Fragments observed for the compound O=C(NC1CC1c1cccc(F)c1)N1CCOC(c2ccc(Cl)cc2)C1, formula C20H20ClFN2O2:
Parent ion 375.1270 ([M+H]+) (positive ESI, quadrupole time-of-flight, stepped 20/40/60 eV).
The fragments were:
70.0290 263 <C3H4NO+>; 72.0447 230 <C3H6NO+>; 109.0453 74 <C7H6F+>; 115.0549 92; 117.0614 51; 125.0159 85; 130.0656 74 <C9H8N+>; 135.0611 191 <C9H8F+>; 143.0737 53; 152.0877 121 <C9H11FN+>; 153.0344 60; 162.0113 107; 178.0426 51; 198.0679 388 <C10H13ClNO+>; 206.0376 72; 224.0483 1000 <C11H11ClNO2+>; 375.1275 169 <C20H21ClFN2O2+>.
